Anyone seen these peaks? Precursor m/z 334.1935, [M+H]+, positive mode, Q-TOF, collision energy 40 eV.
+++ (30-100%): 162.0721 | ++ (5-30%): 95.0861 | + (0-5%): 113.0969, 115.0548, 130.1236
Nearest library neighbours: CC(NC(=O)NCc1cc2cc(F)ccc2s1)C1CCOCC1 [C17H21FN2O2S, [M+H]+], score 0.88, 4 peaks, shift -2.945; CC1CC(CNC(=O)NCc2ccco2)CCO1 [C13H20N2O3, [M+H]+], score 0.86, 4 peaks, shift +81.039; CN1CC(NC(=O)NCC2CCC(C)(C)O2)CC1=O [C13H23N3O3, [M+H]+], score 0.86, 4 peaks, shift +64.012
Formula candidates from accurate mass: C8H25F2N9OS (-2.6 ppm), C18H24FN3O2 (+2.9 ppm), C23H24FN (-9.2 ppm); 27 CHNOPSFCl formulas within 10 ppm
Formula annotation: C18H24FN3O2
Precursor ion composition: C18H25FN3O2+
Exercise: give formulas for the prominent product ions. 162.0721 C10H9FN+; 95.0861 C7H11+
Resolved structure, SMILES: CC1CC(CNC(=O)NCCc2c[nH]c3ccc(F)cc23)CCO1
